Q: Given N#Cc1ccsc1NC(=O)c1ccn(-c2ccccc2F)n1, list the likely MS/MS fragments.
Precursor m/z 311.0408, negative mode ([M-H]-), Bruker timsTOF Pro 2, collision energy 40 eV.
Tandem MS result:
* 110.0406 | 13
* 121.9943 | 3 C5H2N2S-
* 141.0456 | 100 C9H5N2-
* 161.0518 | 15 C9H6FN2-
